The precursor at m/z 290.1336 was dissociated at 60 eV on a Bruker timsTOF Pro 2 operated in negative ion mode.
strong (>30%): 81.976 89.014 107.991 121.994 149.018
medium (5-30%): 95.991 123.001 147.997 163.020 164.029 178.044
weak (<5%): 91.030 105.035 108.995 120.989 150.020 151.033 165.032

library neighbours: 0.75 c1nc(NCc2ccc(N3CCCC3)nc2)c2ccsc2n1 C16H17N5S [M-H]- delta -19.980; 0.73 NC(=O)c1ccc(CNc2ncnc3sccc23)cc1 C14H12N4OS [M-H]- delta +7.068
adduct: [M-H]-
neutral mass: 291.1405
candidate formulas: C15H21N3OS (+1.2 ppm), C8H18FN9S (+6.5 ppm), C11H21N3O6 (-7.4 ppm); 21 CHNOPSFCl formulas within 10 ppm
formula: C15H21N3OS
fragments: 164.029 C7H6N3S-, 149.018 C7H5N2S-, 147.997 C6H2N3S-
smiles: Cc1nc(NCC2(O)CCCC2(C)C)c2ccsc2n1
name: 2,2-dimethyl-1-[({2-methylthieno[2,3-d]pyrimidin-4-yl}amino)methyl]cyclopentan-1-ol
